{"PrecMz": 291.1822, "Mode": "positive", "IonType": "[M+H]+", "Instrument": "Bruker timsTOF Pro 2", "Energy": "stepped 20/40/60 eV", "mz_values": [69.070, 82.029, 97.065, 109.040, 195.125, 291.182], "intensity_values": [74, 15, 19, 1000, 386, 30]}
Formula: C15H22N4O2
Smiles: Cn1cc(C(=O)N2CCN(C(=O)C3CCCC3)CC2)cn1
